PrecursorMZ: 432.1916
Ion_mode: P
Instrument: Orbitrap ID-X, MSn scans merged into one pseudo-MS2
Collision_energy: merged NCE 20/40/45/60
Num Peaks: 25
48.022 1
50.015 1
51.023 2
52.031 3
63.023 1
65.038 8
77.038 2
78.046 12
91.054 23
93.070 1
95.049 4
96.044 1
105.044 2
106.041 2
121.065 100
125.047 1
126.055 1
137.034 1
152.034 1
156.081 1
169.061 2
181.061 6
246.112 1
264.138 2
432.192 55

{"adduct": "[M+H]+", "formula": "C25H25N3O4", "smiles": "COc1cccc(COc2cn(C)c(C(=O)NCCc3c[nH]c4ccccc34)cc2=O)c1"}
